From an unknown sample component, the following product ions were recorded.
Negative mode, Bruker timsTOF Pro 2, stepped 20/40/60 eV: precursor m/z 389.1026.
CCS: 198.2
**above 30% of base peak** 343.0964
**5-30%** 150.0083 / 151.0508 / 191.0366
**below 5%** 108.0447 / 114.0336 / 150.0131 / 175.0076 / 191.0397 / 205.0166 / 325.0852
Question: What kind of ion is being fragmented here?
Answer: [M+HCOO]-
Question: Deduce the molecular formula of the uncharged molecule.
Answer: C17H17ClN4O2
Question: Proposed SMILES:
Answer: Cc1nn(-c2ccc(Cl)cc2)cc1C(=O)NCc1nc(C)c(C)o1
